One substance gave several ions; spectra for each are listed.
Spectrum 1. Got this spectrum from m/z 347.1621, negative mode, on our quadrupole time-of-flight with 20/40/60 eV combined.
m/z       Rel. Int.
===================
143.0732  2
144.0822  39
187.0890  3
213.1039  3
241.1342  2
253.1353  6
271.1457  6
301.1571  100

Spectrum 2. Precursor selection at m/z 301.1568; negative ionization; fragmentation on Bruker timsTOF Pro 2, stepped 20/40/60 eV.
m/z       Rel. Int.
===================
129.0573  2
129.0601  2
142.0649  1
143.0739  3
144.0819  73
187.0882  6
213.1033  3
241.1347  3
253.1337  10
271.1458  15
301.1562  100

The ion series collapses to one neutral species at 302.1639 from 347.1621 as [M+HCOO]-, 302.1641 from 301.1568 as [M-H]-.
Formula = C17H22N2O3
Fragments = from the [M+HCOO]- precursor, 301.1571 C17H21N2O3-, 271.1457 C16H19N2O2-, 253.1353 C16H17N2O-, 187.0890 C11H11N2O-, 144.0822 C10H10N-
Smiles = Cc1ccc2[nH]c(C(=O)NC3CC(CO)(CO)C3)cc2c1C
